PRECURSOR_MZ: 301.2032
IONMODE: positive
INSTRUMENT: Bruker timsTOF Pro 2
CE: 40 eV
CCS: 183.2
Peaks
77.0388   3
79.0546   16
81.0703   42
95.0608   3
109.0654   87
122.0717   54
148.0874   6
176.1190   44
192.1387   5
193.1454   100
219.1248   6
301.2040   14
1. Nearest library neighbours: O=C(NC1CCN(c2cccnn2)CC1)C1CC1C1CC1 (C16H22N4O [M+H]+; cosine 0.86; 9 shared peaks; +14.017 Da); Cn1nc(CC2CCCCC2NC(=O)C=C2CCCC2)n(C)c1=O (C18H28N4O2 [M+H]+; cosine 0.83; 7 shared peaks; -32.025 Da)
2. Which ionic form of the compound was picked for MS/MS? [M+H]+
3. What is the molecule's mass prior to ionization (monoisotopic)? 300.1950
4. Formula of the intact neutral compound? C17H24N4O
5. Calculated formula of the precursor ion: C17H25N4O+
6. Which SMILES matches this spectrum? Cc1cc(N2CCC(NC(=O)C3C4CCCC43)CC2)ncn1
